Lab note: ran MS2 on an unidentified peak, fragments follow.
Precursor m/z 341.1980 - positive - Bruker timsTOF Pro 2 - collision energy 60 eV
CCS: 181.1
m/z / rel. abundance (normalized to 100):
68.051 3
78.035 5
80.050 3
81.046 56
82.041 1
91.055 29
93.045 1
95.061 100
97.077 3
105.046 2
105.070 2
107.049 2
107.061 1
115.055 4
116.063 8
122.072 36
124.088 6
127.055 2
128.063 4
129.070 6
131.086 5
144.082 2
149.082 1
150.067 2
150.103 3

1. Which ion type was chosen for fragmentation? [M+H]+
2. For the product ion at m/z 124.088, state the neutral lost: C13H15NO2
3. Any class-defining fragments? 91.055 = benzyl/tropylium
4. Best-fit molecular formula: C19H24N4O2
5. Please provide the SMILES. c1cccc(CCC2CN(C(=O)c3cc(C)nc(NC)n3)CCO2)c1
